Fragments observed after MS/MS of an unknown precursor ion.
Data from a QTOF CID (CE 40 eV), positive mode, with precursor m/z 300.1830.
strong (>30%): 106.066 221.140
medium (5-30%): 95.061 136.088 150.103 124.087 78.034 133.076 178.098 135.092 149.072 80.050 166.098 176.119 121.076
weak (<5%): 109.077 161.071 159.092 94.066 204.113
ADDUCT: [M+H]+
FORMULA: C16H21N5O
GROUPS: amide, tertiary amine, pyridine, pyrrolidine, pyrazole
NAME: (3R,4S)-4-(1-methyl-1H-pyrazol-4-yl)-1-[1-(pyridin-2-yl)ethyl]pyrrolidine-3-carboxamide
SMILES: CC(c1ccccn1)N1CC(C(N)=O)C(c2cnn(C)c2)C1
